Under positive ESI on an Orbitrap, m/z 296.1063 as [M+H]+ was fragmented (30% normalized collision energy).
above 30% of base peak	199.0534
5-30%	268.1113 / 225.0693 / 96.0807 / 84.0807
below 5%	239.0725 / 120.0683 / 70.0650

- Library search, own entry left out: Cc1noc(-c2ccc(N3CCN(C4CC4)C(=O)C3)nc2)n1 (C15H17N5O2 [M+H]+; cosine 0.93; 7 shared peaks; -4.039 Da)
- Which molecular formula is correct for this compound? C13H17N3O3S
- Product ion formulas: 268.1113 C12H18N3O2S+, 199.0534 C8H11N2O2S+, 84.0807 C5H10N+
- Which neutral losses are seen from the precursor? CO (carbon monoxide) to 268.1113
- Substructures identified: lactam; sulfone; pyridine; piperazine
- Suggested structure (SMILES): CS(=O)(=O)c1ccc(N2CCN(C3CC3)C(=O)C2)nc1
